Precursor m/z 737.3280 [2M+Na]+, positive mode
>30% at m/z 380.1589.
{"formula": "C19H23N3O4", "fragments": "380.1589 C19H23N3NaO4+", "instrument": "Bruker timsTOF Pro 2", "collision_energy": "40 eV", "ccs": "249.2"}
